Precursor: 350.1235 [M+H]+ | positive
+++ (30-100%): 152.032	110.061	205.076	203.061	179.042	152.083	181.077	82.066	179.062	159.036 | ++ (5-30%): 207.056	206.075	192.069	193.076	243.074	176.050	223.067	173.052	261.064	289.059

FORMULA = C16H14F3N5O
FRAGMENTS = 289.059 C15H8F3N2O+, 152.083 C7H10N3O+
GROUPS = aniline nitrogen, nitrile, benzene ring, pyrrolidine, pyrimidine, trifluoromethyl
SMILES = N#Cc1ccc(C(F)(F)F)c(N2CCC(c3cc(O)nc(N)n3)C2)c1
INSTRUMENT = Bruker timsTOF Pro 2
COLLISION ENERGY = 60 eV
